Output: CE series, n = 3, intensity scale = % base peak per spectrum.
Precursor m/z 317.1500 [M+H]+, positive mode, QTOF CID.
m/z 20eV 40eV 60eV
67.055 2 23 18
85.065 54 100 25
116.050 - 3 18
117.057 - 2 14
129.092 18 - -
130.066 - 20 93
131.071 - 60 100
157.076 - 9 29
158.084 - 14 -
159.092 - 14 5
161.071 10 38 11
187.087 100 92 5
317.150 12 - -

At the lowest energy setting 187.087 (C11H11N2O+) is the base peak; at the highest, 131.071 (C6H11O3+) is.
fragments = 187.087 C11H11N2O+, 161.071 C9H9N2O+, 159.092 C10H11N2+, 158.084 C10H10N2+, 157.076 C10H9N2+, 131.071 C6H11O3+, 130.066 C9H8N+, 129.092 C7H13O2+
formula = C17H20N2O4
smiles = CC(OCC1CCCO1)C(=O)Nc1ccccc1-c1ncco1
